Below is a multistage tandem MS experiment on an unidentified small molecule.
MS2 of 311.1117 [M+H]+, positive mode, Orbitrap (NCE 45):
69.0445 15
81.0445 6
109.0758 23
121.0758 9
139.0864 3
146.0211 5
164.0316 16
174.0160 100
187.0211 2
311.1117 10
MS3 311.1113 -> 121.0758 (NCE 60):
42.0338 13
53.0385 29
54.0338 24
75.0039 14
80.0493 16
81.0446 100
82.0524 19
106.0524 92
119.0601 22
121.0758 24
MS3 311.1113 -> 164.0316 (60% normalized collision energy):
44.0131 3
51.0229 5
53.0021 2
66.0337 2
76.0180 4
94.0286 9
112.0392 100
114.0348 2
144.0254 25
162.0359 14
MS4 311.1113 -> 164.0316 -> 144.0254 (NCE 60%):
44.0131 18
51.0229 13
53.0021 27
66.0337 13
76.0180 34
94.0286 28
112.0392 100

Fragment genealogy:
C14H14F3N4O+ -(C7H5F3N2O)-> C7H9N2+
FORMULA: C14H13F3N4O
SMILES: O=C(c1ccc(C(F)(F)F)nc1)N1CC(Cn2ccnc2)C1
